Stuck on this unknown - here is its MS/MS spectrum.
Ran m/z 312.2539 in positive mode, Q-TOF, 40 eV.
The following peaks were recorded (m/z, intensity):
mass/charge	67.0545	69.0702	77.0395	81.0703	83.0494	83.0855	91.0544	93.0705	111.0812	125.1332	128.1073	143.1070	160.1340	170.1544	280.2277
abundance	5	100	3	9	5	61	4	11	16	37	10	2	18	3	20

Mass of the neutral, [M+H]+ basis: 312.2539 - 1.0073 = 311.2466 Da
5 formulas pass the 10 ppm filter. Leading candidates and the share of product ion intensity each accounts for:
C18H33NO3 +1.9 ppm, 86%
C16H30FN5 -6.1 ppm, 75%
C11H30FN7O2 +6.8 ppm, 0%
C16H32F3NO +9.7 ppm, 0%
C16H30FN5 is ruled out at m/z 280.2277, a fragment that C18H33NO3 explains as C17H30NO2+.
Top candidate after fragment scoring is C18H33NO3 at +1.9 ppm with RDBE 3.
Key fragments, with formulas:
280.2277 C17H30NO2+, loss of methanol (CH4O)
160.1340 C8H18NO2+, loss of C10H16O
128.1073 C7H14NO+, loss of C11H20O2
125.1332 C9H17+, loss of C9H17NO3
111.0812 C7H11O+, loss of C11H23NO2
93.0705 C7H9+, loss of C11H25NO3
83.0855 C6H11+, loss of C12H23NO3
81.0703 C6H9+, loss of C12H25NO3
69.0702 C5H9+, loss of C13H25NO3
Q: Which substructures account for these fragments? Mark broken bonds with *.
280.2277 *CC(NC(=O)C1CC(C)CC(C)(C)C1)C1CCOCC1
160.1340 *NC(COC)C1CCOCC1
128.1073 *CC(N*)C1CCOCC1
125.1332 *C1CC(C)CC(C)(C)C1
Hence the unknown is COCC(NC(=O)C1CC(C)CC(C)(C)C1)C1CCOCC1, corresponding to C18H33NO3.
A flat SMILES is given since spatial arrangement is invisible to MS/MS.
